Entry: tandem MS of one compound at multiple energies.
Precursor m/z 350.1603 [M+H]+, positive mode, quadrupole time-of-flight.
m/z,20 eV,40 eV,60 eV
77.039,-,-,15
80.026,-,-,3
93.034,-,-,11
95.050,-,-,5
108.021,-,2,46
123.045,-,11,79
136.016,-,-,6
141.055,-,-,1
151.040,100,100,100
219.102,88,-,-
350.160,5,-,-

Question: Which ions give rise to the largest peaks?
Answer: 219.102 C13H15O3+; 151.040 C8H7O3+; 123.045 C7H7O2+; 93.034 C6H5O+; 77.039 C6H5+
Question: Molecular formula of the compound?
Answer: C18H23NO6
Question: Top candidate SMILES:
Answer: COc1cc(C(=O)N2CCOCC2C(=O)O)ccc1OC1CCCC1
